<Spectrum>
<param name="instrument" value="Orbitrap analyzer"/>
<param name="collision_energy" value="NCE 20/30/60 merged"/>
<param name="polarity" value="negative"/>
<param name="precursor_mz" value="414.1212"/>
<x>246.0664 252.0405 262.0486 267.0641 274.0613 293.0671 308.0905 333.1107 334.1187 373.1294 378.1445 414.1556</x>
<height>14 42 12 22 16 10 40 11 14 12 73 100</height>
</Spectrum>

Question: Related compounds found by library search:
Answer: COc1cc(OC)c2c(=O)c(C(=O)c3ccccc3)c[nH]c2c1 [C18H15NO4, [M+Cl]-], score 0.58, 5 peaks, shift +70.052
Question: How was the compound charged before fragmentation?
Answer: [M+Cl]-
Question: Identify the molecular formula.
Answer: C21H21N3O4
Question: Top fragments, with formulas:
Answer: 378.1445 C21H20N3O4-; 246.0664 C15H8N3O-
Question: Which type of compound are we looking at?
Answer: Diazanaphthalenes / Benzodiazines
Question: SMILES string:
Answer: C#Cc1cccc(Nc2ncnc3cc(OCCOC)c(OCCO)cc23)c1
